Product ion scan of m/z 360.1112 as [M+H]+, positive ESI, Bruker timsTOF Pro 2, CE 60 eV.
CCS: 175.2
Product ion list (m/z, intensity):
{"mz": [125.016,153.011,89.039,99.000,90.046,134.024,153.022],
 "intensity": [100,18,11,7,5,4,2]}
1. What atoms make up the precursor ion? C18H19ClN3O3+
2. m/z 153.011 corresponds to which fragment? C8H6ClO+
3. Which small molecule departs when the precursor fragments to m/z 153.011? C10H13N3O2
4. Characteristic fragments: 125.016 = chlorobenzyl
5. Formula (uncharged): C18H18ClN3O3
6. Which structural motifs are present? amide; benzene ring; pyrrolidine; aryl chloride
7. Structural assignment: CNC(=O)c1ncoc1C1C2CC1N(C(=O)c1cc(Cl)ccc1C)C2
